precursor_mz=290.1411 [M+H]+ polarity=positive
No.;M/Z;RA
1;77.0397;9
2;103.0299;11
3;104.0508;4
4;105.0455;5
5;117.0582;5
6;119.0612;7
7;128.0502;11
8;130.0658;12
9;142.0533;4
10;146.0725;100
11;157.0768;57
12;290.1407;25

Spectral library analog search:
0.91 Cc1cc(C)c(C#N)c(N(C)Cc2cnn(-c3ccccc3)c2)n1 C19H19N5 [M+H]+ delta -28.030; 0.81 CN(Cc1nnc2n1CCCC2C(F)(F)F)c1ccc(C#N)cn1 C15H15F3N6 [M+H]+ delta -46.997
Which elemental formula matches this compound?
C17H15N5
Lost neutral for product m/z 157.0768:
C7H7N3
Are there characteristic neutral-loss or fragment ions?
77.0397 = phenyl
Equivalents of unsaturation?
13
Molecular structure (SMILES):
CN(Cc1cnn(-c2ccccc2)c1)c1ccc(C#N)cn1
MS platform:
Bruker timsTOF Pro 2
Energy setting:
20/40/60 eV combined
CCS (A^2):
176.6
